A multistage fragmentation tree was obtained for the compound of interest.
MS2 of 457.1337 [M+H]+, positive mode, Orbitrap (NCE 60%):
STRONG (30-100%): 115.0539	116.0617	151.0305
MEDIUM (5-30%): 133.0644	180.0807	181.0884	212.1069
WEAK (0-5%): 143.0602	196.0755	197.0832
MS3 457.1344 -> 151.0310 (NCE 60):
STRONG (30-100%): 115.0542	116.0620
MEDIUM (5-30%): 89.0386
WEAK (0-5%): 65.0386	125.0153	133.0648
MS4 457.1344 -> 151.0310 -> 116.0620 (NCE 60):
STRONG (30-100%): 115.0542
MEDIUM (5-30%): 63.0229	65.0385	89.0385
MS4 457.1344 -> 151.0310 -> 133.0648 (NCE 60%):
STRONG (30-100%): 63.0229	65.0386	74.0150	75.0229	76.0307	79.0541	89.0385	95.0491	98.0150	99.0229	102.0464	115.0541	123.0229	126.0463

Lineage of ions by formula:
C24H26ClN2O3S+ -(C15H18N2O3S)-> C9H8Cl+ -(Cl)-> C9H8+
Molecular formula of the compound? C24H25ClN2O3S. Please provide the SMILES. COc1ccc(S(=O)(=O)Nc2ccccc2CN(C)CC=Cc2ccc(Cl)cc2)cc1. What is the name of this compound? kn-92.
